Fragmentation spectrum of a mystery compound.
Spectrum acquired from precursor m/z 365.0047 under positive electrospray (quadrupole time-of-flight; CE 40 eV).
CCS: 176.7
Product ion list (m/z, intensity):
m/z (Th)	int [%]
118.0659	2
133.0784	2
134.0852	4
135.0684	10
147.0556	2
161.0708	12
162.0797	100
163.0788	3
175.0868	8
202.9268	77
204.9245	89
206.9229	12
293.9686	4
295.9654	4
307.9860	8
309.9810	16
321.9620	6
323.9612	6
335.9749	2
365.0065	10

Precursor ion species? [M+H]+
Neutral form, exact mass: 363.9978
Calculated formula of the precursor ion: C16H15BrClN2O+
Determine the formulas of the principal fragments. 307.9860 C14H12BrClN+; 202.9268 C7H5BrCl+; 161.0708 C9H9N2O+
Assigned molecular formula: C16H14BrClN2O
Double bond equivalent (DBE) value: 10
Putative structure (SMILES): C1(=O)c2cc(NCc3ccc(Br)cc3Cl)ccc2CN1C
Q: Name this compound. 6-{[(4-bromo-2-chlorophenyl)methyl]amino}-2-methyl-2,3-dihydro-1H-isoindol-1-one
